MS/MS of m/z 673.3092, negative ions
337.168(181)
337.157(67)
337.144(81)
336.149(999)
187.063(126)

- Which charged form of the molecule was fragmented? [2M-H]-
- Which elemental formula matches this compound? C15H23N5O2S
- SMILES: CC1CN(CCCNc2ncnc3c2NC(=O)CS3)CCCO1
- Instrument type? Bruker timsTOF Pro 2
- Which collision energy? 60 eV
- Collision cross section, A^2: 247.1
